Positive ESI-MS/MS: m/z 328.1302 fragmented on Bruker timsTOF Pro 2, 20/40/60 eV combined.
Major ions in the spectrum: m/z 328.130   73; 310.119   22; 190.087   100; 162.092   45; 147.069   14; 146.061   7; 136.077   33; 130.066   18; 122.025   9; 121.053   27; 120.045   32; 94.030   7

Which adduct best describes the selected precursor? [M+H]+. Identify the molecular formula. C17H17N3O4. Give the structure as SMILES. COc1ccccc1N1CCC(NC(=O)c2cc[nH]c(=O)c2)C1=O.
